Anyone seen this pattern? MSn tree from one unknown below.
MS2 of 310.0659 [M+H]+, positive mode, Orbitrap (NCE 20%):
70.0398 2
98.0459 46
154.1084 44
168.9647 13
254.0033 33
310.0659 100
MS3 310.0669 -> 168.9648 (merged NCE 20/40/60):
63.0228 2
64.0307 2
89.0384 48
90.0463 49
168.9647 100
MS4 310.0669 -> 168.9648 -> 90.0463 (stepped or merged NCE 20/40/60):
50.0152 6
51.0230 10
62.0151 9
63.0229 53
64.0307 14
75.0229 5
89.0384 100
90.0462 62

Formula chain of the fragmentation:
C12H17BrN5+ -(C5H11N5)-> C7H6Br+ -(Br)-> C7H6+
- Elemental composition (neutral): C12H16BrN5
- What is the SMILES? CCCCn1nnc(NCc2ccc(Br)cc2)n1
